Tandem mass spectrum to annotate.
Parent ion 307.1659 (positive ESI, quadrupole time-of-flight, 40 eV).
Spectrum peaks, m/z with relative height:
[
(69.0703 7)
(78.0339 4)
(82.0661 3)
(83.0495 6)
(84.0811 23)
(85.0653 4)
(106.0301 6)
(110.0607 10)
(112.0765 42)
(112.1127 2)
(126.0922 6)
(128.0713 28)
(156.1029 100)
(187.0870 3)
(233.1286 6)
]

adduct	[M+H]+
neutral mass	306.1580
precursor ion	C16H23N2O4+
fragments	156.1029 C8H14NO2+, 128.0713 C6H10NO2+, 112.0765 C6H10NO+
formula	C16H22N2O4
rdbe	7
groups	ester, amide, pyridine, pyrrolidine
smiles	CCOCC1CCN(C(=O)c2ccc(C(=O)OCC)cn2)C1
name	ethyl 6-[3-(ethoxymethyl)pyrrolidine-1-carbonyl]pyridine-3-carboxylate
